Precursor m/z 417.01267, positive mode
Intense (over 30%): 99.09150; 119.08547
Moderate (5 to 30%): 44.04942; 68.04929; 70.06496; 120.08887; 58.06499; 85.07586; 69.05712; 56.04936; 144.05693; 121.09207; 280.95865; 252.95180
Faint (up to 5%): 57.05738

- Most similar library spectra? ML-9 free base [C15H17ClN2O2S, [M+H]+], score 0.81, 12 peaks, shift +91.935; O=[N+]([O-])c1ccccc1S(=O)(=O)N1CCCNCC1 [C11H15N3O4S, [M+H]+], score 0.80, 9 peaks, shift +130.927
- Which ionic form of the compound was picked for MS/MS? [M+H]+
- Predicted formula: C15H17IN2O2S
- State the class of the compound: Naphthalenes / Naphthalene sulfonic acids and derivatives
- Canonical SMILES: O=S(=O)(c1cccc2c(I)cccc12)N1CCCNCC1
- Record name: ML-7
- Instrument: Orbitrap ID-X
- CE: NCE 45%
